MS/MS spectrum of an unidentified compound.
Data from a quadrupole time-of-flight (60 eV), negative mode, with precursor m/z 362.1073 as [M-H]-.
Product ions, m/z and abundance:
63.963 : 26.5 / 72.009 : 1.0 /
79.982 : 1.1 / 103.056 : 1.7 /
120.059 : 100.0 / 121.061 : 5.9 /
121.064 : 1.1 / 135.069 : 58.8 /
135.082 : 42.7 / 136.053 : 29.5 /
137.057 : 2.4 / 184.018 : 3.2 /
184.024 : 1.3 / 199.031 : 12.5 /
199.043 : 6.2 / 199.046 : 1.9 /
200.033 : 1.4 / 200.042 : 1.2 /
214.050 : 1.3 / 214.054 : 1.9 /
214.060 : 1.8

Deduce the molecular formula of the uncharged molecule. C18H21NO5S. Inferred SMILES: COc1cc(C)c(S(=O)(=O)NC(Cc2ccccc2)C(=O)O)cc1C. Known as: (2S)-2-(4-methoxy-2,5-dimethylbenzenesulfonamido)-3-phenylpropanoic acid.
